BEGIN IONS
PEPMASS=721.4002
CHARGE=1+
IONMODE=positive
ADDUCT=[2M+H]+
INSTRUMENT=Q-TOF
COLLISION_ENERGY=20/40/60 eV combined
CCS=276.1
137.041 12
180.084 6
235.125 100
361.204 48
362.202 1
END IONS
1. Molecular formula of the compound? C19H25FN4O2
